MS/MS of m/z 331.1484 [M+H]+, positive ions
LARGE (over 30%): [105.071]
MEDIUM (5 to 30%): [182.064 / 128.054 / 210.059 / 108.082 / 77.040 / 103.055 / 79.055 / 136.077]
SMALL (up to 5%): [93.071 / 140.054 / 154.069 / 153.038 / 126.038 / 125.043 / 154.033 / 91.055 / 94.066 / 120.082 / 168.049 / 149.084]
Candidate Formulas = C11H22N8S2 (+0.7 ppm), C18H22N2O2S (+2.8 ppm), C12H27ClN2O4S (+9.4 ppm), C18H19FN2O3 (+9.6 ppm); 59 CHNOPSFCl formulas within 10 ppm
Formula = C18H22N2O2S
Fragments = 182.064 C9H12NOS+; 128.054 C6H10NS+; 105.071 C8H9+
Rdbe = 9
Smiles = C1CCc2onc(CSCC(=O)NC(C)c3ccccc3)c2C1
Instrument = Bruker timsTOF Pro 2
Collision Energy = 40 eV
Ccs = 184.1
